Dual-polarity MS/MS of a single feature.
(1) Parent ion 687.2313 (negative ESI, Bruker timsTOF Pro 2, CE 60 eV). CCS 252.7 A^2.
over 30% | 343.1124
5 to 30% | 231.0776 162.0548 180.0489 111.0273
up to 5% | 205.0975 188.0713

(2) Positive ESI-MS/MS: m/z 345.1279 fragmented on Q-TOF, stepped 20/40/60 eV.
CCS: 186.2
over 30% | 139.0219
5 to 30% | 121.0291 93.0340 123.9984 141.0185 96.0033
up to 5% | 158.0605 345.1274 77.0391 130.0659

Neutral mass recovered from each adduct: 344.1193 from 687.2313 as [2M-H]-; 344.1206 from 345.1279 as [M+H]+.
Q: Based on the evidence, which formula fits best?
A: C18H20N2O3S
Q: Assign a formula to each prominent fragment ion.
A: from the [2M-H]- precursor, 343.1124 C18H19N2O3S-, 231.0776 C12H11N2O3-, 180.0489 C9H10NOS-, 162.0548 C9H8NO2-, 111.0273 C6H7S-
Q: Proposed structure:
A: C(=O)(c1cccc(O)c1)N1CCN(C(=O)c2ccc(CC)s2)CC1
